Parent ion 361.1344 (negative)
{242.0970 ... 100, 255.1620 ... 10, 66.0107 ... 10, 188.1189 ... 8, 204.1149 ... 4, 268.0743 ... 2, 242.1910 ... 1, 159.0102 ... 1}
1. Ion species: [M-H]-
2. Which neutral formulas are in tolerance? C15H16F2N8O (+0.4 ppm), C17H22N4O3S (+1.1 ppm), C11H23N8O2PS (+4.0 ppm), C14H18N8O4 (-9.5 ppm), C14H23F5N2OS (-9.5 ppm); 92 CHNOPSFCl formulas within 10 ppm
3. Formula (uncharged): C17H22N4O3S
4. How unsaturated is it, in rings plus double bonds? 9
5. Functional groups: amide; sulfone; benzene ring
6. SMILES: O=C(CS(=O)(=O)c1nc(CCC2CCCC2)n[nH]1)Nc1ccccc1
7. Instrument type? Bruker timsTOF Pro 2
8. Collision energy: 40 eV
9. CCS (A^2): 188.5
